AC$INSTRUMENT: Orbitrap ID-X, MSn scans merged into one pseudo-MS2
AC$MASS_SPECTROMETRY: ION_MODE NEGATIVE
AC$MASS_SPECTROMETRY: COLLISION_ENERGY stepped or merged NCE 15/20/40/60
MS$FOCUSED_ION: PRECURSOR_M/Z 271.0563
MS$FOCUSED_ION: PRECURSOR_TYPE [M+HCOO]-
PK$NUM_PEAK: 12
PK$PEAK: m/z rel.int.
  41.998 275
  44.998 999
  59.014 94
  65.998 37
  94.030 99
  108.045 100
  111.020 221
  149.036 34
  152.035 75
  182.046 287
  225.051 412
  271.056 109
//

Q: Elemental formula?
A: C9H10N2O5
Q: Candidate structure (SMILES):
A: C1(O)C(CO)OC2C1Oc1nc(=O)ccn12
